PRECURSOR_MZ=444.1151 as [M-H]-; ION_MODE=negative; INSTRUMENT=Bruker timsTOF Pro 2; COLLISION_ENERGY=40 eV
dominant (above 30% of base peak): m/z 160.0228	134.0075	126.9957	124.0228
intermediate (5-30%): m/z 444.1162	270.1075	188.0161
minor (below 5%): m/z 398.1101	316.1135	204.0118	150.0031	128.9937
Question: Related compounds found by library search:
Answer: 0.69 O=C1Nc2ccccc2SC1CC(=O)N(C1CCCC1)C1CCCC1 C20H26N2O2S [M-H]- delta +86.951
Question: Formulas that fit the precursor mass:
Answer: C22H24ClN3O3S (-0.7 ppm), C28H19N3OS (-5.6 ppm), C13H27Cl2F2N3O7 (+6.7 ppm); 260 CHNOPSFCl formulas within 10 ppm
Question: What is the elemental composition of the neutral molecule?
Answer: C22H24ClN3O3S
Question: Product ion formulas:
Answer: 398.1101 C21H21ClN3OS-; 270.1075 C15H16N3S-; 204.0118 C10H6NO2S-; 160.0228 C9H6NS-; 134.0075 C7H4NS-; 126.9957 C6H4ClO-; 124.0228 C6H6NS-
Question: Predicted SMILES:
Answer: c1cccc2c1NC(=O)C(CC(=O)N1CCN(CCOc3ccccc3Cl)CC1)S2
